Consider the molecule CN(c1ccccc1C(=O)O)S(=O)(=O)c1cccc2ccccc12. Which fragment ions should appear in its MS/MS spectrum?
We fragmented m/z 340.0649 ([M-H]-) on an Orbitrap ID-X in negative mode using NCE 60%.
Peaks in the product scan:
S [above 30% of base peak]	106.0659, 115.0551
M [5-30%]	64.9698, 216.0821
W [below 5%]	63.9620, 230.0981, 232.1134
